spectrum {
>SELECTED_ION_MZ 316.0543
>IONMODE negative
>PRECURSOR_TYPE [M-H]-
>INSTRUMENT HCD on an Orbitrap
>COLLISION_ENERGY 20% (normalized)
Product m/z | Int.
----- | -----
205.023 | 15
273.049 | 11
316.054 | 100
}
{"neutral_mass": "317.0623", "candidate_formulas": "C9H15Cl2F2N5O (-1.9 ppm), C12H10F3N3O4 (-2.4 ppm), C14H14ClF2NO3 (-4.6 ppm); 33 CHNOPSFCl formulas within 5 ppm", "formula": "C12H10F3N3O4", "class": "Imidazolidines", "smiles": "CC1(C)NC(=O)N(c2ccc([N+](=O)[O-])c(C(F)(F)F)c2)C1=O", "name": "nilutamide"}
